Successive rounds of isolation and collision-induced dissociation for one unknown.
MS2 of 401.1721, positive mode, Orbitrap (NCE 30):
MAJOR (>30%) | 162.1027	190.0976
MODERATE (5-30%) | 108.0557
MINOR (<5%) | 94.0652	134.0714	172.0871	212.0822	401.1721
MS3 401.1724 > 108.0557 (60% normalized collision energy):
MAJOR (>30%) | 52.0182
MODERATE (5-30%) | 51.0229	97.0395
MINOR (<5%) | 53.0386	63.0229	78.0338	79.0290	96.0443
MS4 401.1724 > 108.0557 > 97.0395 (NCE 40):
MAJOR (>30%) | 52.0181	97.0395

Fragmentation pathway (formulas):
C22H21N6O2+ -(C17H15N3O2)-> C5H6N3+
What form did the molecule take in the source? [M+H]+. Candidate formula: C22H20N6O2. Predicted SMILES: c1cncc(Oc2ccc(-c3noc(C4CCCN(c5cnccn5)C4)n3)cc2)c1.
